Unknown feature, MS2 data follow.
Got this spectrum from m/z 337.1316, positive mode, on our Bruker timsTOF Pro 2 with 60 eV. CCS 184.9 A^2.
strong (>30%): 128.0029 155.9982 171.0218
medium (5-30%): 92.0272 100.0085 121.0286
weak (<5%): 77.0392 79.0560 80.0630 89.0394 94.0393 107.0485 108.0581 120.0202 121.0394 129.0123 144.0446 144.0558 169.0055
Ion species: [M+H]+. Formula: C17H21ClN2O3. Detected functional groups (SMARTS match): amide; methoxy; nitrile; benzene ring; aryl chloride. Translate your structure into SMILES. CCOc1c(Cl)cc(CNC(=O)C2(C#N)CCCC2)cc1OC.
